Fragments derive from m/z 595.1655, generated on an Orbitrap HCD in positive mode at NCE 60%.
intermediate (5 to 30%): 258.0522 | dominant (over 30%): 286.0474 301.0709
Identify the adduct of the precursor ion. [M+H]+. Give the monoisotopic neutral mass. 594.1585. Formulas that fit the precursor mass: C27H30O15 (-0.4 ppm), C29H25ClF2N6O4 (-2.0 ppm), C19H40Cl2F3N4O3PS2 (-4.4 ppm); 452 CHNOPSFCl formulas within 5 ppm. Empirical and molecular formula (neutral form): C27H30O15. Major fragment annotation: 301.0709 C16H13O6+, 286.0474 C15H10O6+, 258.0522 C14H10O5+. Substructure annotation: phenol, alcohol, methoxy, glycoside, benzene ring. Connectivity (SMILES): COc1cc(-c2cc(=O)c3c(O)cc(OC4OC(CO)C(O)C(O)C4OC4OCC(O)(CO)C4O)cc3o2)ccc1O. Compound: 3'-Methoxyapiin. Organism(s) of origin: Apium graveolens.
